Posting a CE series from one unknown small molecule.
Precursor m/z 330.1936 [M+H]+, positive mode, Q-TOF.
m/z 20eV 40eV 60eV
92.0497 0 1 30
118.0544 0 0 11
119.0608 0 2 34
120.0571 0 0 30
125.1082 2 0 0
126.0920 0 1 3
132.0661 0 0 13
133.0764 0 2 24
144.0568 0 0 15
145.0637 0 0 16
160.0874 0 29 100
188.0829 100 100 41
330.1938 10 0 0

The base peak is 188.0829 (C10H10N3O+) when the collision energy is low and 160.0874 (C9H10N3+) when it is high.
{"fragments": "188.0829 C10H10N3O+; 160.0874 C9H10N3+; 144.0568 C8H6N3+; 92.0497 C6H6N+", "formula": "C17H23N5O2", "smiles": "Cc1nc2c(cc1C(=O)NC(C)CN1CCCC1=O)c(C)nn2C"}
